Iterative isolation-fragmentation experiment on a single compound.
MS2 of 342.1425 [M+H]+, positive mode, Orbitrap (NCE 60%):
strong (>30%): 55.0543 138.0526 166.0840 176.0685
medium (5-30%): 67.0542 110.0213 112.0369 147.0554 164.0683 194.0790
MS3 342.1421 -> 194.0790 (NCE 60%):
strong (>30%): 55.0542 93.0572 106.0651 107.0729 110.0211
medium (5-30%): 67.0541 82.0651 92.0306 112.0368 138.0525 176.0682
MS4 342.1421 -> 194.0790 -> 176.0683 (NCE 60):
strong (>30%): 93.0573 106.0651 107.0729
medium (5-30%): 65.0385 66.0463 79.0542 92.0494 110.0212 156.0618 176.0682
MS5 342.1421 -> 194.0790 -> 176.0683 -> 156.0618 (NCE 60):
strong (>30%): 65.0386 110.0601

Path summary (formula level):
C16H19F3N3O2+ -(C8H8N2O)-> C8H11F3NO+ -(H2O)-> C8H9F3N+ -(FH)-> C8H8F2N+
1. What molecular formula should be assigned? C16H18F3N3O2
2. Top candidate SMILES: C1(C(=O)N2CC(=O)Nc3ccccc32)CCN(CC(F)(F)F)CC1
